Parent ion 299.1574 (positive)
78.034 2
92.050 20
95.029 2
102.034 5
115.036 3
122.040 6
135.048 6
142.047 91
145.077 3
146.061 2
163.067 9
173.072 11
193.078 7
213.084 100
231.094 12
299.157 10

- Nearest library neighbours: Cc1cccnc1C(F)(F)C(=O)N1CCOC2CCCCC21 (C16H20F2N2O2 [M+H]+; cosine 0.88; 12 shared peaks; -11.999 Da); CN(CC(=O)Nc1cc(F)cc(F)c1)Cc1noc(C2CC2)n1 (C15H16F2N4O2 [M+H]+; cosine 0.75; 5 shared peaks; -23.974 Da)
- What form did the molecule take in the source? [M+H]+
- Formula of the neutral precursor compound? C15H20F2N2O2
- Assign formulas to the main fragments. 231.094 C10H13F2N2O2+; 213.084 C10H11F2N2O+; 193.078 C10H10FN2O+; 163.067 C9H8FN2+; 142.047 C7H6F2N+; 135.048 C8H6FN+; 122.040 C7H5FN+; 92.050 C6H6N+
- What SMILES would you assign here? CCC1(C)COCCN1C(=O)C(F)(F)c1ncccc1C
- Instrument: Bruker timsTOF Pro 2
- Energy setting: stepped 20/40/60 eV
- Collision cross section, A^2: 163.5
